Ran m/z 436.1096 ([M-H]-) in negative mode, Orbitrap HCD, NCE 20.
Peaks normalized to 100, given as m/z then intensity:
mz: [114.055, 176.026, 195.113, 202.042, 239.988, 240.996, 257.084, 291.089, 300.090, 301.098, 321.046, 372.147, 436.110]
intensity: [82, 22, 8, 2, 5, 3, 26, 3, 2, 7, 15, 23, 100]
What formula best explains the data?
C20H24ClN3O4S
Which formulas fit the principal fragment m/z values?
372.147 C20H23ClN3O2-, 321.046 C15H14ClN2O2S-, 257.084 C15H14ClN2-, 195.113 C10H15N2O2-, 114.055 C5H8NO2-
Losses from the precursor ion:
O2S (sulfur dioxide) to 372.147
In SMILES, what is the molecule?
CC1=C(c2cccc(Cl)c2)S(=O)(=O)N=C1N1CCC(NC(=O)C2CCCO2)CC1
Give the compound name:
N-{1-[5-(3-CHLOROPHENYL)-4-METHYL-1,1-DIOXIDO-3-ISOTHIAZOLYL]-4-PIPERIDINYL}TETRAHYDRO-2-FURANCARBOXAMIDE
